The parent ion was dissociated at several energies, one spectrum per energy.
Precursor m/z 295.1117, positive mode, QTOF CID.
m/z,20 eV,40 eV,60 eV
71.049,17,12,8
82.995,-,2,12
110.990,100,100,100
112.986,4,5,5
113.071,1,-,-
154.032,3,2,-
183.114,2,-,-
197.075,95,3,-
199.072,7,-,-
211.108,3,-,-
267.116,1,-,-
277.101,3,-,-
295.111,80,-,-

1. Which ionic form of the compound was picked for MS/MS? [M+H]+
2. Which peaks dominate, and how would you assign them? 197.075 C9H13N2OS+; 110.990 C5H3OS+; 82.995 C4H3S+; 71.049 C4H7O+
3. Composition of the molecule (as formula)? C14H18N2O3S
4. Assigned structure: O=C(c1cccs1)N1CCN(C(=O)C2CCCO2)CC1
5. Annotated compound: 1-(oxolane-2-carbonyl)-4-(thiophene-2-carbonyl)piperazine
